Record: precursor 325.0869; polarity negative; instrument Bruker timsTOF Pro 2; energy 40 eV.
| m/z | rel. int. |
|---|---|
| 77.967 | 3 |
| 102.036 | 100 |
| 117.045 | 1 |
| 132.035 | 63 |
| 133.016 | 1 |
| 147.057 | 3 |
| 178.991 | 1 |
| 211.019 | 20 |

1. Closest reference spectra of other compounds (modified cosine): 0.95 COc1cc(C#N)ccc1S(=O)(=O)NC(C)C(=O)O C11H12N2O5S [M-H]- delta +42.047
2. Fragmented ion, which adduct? [M-H]-
3. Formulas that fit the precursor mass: C14H18N2O5S (+1.6 ppm), C8H16F5N4O2P (+3.3 ppm), C17H23ClS2 (+3.7 ppm), C19H15FO4 (-3.9 ppm), C14H21ClF2O2S (+7.0 ppm); 75 CHNOPSFCl formulas within 10 ppm
4. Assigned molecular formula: C14H18N2O5S
5. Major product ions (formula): 211.019 C8H7N2O3S-; 102.036 C7H4N-; 77.967 NO2S-
6. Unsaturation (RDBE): 7
7. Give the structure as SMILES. COc1cc(C#N)ccc1S(=O)(=O)NC(CC(C)C)C(=O)O
